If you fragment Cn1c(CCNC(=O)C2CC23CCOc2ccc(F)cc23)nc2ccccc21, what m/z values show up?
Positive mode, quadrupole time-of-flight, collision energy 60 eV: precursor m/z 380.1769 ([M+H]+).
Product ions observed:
(92.050, 7) C6H6N+, (106.065, 3) C7H8N+, (109.045, 7) C7H6F+, (118.053, 3) C7H6N2+, (119.061, 6) C7H7N2+, (128.062, 3), (129.070, 5) C10H9+, (131.061, 8) C8H7N2+, (133.045, 4) C9H6F+, (135.061, 3) C9H8F+
(144.068, 4) C9H8N2+, (147.092, 20) C9H11N2+, (149.040, 12) C9H6FO+, (159.061, 6) C11H8F+, (159.092, 100) C10H11N2+, (162.048, 11)
